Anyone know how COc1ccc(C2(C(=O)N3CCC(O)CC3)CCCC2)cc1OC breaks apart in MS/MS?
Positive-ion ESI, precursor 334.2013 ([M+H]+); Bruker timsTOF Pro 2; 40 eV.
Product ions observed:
+++, over 30% at m/z 151.0758 [C9H11O2+] 205.1226 [C13H17O2+].
++, 5 to 30% at m/z 139.0758 [C8H11O2+] 164.0833 [C10H12O2+].
+, up to 5% at m/z 67.0544 [C5H7+] 84.0811 [C5H10N+] 124.0524 [C7H8O2+] 136.0523 [C8H8O2+] 174.1038 [C12H14O+] 190.0993 [C12H14O2+].
CCS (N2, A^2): 179.9
